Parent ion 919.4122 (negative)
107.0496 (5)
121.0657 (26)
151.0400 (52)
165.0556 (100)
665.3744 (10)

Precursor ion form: [M-H]-
Molecular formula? C50H64O16
What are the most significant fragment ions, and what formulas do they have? 165.0556 C9H9O3-, 121.0657 C8H9O-
Unsaturation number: 19
Which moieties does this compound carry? carboxylic acid; ester; lactone; alcohol; methoxy; benzene ring
What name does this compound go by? Deschlorothricin
Output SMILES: COc1cccc(C)c1C(=O)OC1CC(OC2C(O)CC(OC3CCCC4C3C=CC3CCCCC=CC5C=C(C(=O)O)C(C)CC56OC(=O)C(=C6O)OC(=O)C34C)OC2C)OC(C)C1O
Instrument: Orbitrap ID-X
Energy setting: NCE 30%
